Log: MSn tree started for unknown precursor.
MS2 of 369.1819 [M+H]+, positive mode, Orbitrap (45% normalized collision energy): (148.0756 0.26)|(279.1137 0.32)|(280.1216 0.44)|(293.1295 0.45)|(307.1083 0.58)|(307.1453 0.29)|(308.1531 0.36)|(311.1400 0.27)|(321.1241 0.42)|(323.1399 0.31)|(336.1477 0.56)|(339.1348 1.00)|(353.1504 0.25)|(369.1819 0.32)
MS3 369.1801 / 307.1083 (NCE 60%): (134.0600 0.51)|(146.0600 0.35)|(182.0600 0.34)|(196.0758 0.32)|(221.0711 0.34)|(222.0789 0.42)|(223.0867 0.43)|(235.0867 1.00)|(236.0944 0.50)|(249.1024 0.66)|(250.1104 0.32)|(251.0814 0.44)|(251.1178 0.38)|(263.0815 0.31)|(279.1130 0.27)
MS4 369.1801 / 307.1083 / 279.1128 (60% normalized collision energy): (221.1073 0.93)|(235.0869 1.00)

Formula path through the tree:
C21H25N2O4+, minus C3H10O gives C18H15N2O3+, minus CO gives C17H15N2O2+
{"formula": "C21H24N2O4", "smiles": "CCOc1ccc(-c2cn(C)nc2-c2cc(OC)c(OC)c(OC)c2)cc1", "name": "Tubulin inhibitor 1"}
